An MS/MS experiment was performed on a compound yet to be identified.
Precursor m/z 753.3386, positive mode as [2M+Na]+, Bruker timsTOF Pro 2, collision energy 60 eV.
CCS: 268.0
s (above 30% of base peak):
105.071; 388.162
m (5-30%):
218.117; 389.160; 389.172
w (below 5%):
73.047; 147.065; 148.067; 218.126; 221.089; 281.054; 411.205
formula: C21H23N3O3
smiles: Cc1ccccc1CN(C)C(=O)CCC(=O)N1CC(=O)Nc2ccccc21
